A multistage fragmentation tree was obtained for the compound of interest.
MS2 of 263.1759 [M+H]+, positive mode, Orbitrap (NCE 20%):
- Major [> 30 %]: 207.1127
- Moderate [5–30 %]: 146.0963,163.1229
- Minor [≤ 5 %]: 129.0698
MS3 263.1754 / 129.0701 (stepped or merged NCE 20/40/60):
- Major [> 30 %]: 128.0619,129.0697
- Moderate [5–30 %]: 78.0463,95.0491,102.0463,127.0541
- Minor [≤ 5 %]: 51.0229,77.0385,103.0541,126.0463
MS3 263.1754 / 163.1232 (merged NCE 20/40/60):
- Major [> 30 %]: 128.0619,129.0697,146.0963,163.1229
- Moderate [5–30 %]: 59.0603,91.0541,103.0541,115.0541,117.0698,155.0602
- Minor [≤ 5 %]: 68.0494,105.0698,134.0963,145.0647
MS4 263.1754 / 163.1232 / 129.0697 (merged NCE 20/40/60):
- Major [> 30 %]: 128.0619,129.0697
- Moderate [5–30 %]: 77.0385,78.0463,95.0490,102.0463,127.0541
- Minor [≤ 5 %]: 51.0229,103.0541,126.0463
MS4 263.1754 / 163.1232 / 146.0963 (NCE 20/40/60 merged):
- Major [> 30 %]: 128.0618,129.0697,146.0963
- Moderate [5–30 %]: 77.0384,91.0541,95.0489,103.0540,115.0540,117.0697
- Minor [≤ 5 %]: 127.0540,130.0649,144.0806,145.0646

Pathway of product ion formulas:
C15H23N2O2+, minus C5H14N2O2 gives C10H9+
C15H23N2O2+, minus C5H8O2 gives C10H15N2+, minus H6N2 gives C10H9+
C15H23N2O2+, minus C5H8O2 gives C10H15N2+, minus H3N gives C10H12N+
Give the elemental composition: C15H22N2O2
Deduced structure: CC(C)(C)OC(=O)NC1CNCC1c1ccccc1
